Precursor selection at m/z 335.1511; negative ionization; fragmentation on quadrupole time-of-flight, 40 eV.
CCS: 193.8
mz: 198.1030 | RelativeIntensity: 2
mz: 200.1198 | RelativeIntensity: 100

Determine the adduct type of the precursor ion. [M-H]-
Neutral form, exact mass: 336.1586
Elemental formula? C19H20N4O2
Which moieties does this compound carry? amide; benzene ring; pyridine; piperidine; imidazole
Enter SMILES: Cc1ccc(C(=O)N2CCC(c3nc4ccccc4[nH]3)CC2)c(=O)[nH]1
